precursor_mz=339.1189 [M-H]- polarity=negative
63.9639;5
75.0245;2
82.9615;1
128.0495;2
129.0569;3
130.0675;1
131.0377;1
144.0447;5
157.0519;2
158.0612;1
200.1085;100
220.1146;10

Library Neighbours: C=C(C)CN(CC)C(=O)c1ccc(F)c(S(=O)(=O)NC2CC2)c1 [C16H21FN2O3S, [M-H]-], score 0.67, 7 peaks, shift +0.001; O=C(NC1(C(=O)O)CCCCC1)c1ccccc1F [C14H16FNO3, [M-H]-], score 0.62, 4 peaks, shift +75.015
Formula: C16H21FN2O3S
Fragments: 220.1146 C13H15FNO-; 200.1085 C13H14NO-; 144.0447 C9H6NO-
Smiles: c1(S(=O)(=O)NC2CC2)cc(C(=O)N2CCCCCC2)ccc1F
Instrument: Bruker timsTOF Pro 2
Collision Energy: 60 eV
Ccs: 179.1
